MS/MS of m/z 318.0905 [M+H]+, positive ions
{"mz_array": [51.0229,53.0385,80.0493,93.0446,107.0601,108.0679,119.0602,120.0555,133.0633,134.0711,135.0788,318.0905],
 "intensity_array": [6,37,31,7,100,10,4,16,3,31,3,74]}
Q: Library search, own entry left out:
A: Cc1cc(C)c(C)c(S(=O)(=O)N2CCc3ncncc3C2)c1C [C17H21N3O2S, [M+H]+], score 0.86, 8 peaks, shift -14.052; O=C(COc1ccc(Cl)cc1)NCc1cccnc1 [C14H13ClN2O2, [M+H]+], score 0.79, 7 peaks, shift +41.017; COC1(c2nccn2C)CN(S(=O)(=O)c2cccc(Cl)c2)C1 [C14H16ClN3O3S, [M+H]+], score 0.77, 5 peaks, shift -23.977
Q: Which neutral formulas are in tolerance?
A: C13H17F2N3S2 (+0.1 ppm), C15H15N3O3S (-0.6 ppm), C13H9F2N7O (-1.4 ppm), C23H11NO (-2.7 ppm); 31 CHNOPSFCl formulas within 5 ppm
Q: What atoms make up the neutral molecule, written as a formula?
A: C15H15N3O3S
Q: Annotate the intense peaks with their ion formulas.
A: 134.0711 C7H8N3+, 120.0555 C6H6N3+, 107.0601 C6H7N2+
Q: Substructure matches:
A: ketone, sulfonamide, benzene ring, pyrimidine
Q: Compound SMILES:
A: CC(=O)c1ccc(S(=O)(=O)N2CCc3ncncc3C2)cc1
Q: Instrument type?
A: Orbitrap ID-X, MSn scans merged into one pseudo-MS2
Q: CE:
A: stepped or merged NCE 20/40/45/60
